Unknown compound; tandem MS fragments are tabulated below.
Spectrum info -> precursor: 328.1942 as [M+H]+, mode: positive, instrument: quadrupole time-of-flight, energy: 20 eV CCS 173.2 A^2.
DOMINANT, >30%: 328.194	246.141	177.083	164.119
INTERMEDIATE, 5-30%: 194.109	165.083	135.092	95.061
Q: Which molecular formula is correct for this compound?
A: C18H22FN5
Q: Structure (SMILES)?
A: c1(CN2CCCC2c2cnn(C)c2)nc2c(F)cccc2n1CC
